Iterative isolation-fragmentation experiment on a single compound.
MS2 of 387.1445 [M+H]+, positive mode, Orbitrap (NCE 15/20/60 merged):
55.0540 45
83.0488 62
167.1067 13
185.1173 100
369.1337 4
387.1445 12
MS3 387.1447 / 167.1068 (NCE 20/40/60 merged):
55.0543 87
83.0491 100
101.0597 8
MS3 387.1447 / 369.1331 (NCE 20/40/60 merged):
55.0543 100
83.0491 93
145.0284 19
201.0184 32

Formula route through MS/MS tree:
C21H23O7+, minus C11H8O5 gives C10H15O2+
C21H23O7+, minus H2O gives C21H21O6+
{"formula": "C21H22O7", "np_class": "Shikimates and Phenylpropanoids; Coumarins; Furocoumarins", "smiles": "O=C(OC(COc1c2ccoc2cc2oc(=O)ccc12)C(C)(C)O)C(C)=CC", "name": "Ostruthol"}
